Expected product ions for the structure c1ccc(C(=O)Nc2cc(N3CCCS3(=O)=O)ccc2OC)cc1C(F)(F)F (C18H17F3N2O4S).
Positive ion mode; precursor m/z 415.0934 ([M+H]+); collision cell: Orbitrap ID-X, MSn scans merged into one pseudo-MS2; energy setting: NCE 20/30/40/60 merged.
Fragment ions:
415.093 / 21 <C18H18F3N2O4S+>
323.100 / 10 <C16H14F3N2O2+>
173.032 / 15
173.021 / 100 <C8H4F3O+>
145.026 / 80 <C7H4F3+>
123.035 / 13
113.040 / 11
75.023 / 11 <C6H3+>
